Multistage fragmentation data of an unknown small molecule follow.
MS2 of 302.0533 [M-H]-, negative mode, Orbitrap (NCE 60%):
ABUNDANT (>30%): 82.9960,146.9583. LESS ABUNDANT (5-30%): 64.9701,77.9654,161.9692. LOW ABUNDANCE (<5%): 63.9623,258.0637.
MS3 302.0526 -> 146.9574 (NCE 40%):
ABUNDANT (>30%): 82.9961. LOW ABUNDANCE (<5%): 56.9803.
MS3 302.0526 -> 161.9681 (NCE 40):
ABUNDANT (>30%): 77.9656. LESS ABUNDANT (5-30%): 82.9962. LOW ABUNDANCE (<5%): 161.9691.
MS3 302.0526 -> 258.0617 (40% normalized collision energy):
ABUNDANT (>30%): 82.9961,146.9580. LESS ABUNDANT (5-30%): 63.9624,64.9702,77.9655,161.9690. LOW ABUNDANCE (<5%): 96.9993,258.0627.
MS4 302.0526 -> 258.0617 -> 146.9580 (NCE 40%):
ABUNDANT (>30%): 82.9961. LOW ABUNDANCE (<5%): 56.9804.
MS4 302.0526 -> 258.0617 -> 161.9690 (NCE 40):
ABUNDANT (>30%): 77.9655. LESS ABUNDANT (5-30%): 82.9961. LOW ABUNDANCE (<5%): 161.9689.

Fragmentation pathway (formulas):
C12H16NO4S2- -(C8H13NO2)-> C4H3O2S2-
C12H16NO4S2- -(C8H12O2)-> C4H4NO2S2-
C12H16NO4S2- -(CO2)-> C11H16NO2S2- -(C7H13N)-> C4H3O2S2-
C12H16NO4S2- -(CO2)-> C11H16NO2S2- -(C7H12)-> C4H4NO2S2-
Formula: C12H17NO4S2. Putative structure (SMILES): C(C)(C)C1(C(=O)O)CCN(S(=O)(=O)c2cccs2)C1.
